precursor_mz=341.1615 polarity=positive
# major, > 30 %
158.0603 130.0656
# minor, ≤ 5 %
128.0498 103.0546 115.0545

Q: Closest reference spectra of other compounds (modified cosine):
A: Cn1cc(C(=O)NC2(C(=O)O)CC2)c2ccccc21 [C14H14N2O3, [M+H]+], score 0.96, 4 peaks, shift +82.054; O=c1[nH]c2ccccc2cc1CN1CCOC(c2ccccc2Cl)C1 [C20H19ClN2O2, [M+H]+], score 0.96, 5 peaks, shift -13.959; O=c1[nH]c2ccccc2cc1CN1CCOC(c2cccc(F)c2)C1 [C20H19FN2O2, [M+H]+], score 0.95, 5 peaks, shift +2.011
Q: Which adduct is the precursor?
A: [M+H]+
Q: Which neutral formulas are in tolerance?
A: C18H20N4O3 (+2.0 ppm), C18H28O2S2 (+3.4 ppm), C10H24N6O5S (+3.9 ppm), C17H24O7 (+5.9 ppm), C14H16N10O (+9.9 ppm); 50 CHNOPSFCl formulas within 10 ppm
Q: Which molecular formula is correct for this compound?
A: C18H20N4O3
Q: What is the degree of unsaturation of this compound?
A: 11
Q: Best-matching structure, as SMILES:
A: Cc1noc(C2CCC(CNCc3cc4ccccc4nc3O)O2)n1
Q: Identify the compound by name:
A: 3-[({[(2R,5S)-5-(3-methyl-1,2,4-oxadiazol-5-yl)oxolan-2-yl]methyl}amino)methyl]quinolin-2-ol
Q: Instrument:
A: Bruker timsTOF Pro 2
Q: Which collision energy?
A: 40 eV
Q: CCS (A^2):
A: 177.6
